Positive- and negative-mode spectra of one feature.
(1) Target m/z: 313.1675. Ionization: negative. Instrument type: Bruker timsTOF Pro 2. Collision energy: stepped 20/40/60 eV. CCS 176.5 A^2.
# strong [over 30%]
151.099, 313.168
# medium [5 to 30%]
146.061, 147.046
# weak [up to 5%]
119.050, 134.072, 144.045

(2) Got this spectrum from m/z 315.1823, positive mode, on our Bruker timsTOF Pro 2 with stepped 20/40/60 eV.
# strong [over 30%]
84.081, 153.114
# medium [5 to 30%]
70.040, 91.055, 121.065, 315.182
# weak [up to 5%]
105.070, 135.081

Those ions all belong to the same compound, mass 314.1748 from 313.1675 as [M-H]-, 314.1750 from 315.1823 as [M+H]+.
Assigned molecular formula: C17H22N4O2
Which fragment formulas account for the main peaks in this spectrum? from the [M+H]+ precursor, 153.114 C7H13N4+; 121.065 C8H9O+; 91.055 C7H7+; 84.081 C5H10N+; 70.040 C2H4N3+
Structural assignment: COc1ccccc1CCC(=O)N1CCCCC1c1nc[nH]n1
